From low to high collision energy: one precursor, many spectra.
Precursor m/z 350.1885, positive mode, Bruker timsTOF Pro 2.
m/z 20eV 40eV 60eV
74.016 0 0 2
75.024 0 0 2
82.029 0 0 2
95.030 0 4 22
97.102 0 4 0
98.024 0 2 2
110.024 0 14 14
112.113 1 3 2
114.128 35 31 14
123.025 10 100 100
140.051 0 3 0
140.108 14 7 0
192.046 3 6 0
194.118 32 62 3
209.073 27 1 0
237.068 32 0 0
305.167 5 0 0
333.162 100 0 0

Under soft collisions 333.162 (C18H22FN2O3+) leads; under hard collisions 123.025 (C7H4FO+) leads.
adduct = [M+H]+
fragments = 333.162 C18H22FN2O3+, 237.068 C11H10FN2O3+, 209.073 C10H10FN2O2+, 140.108 C8H14NO+, 123.025 C7H4FO+, 114.128 C7H16N+, 110.024 C5H4NO2+, 95.030 C6H4F+
formula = C18H24FN3O3
smiles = CC1CCCN(C(=O)C(CC(N)=O)NC(=O)c2ccccc2F)CC1
